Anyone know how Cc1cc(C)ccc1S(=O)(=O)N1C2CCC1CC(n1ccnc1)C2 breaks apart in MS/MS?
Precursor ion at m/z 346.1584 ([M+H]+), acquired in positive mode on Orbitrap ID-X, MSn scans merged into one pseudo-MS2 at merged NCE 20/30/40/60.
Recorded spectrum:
BEGIN PEAKS
346.1584 / 80 <C18H24N3O2S+>
278.1211 / 91 <C15H20NO2S+>
169.0317 / 55 <C8H9O2S+>
133.0758 / 32 <C8H9N2+>
123.0802 / 37
108.0806 / 11 <C7H10N+>
105.0697 / 100 <C8H9+>
103.0541 / 22 <C8H7+>
95.0490 / 12
93.0697 / 8 <C7H9+>
91.0540 / 4 <C7H7+>
80.0493 / 6 <C5H6N+>
79.0541 / 39 <C6H7+>
77.0384 / 19 <C6H5+>
69.0445 / 7 <C3H5N2+>
51.0229 / 16 <C4H3+>
END PEAKS
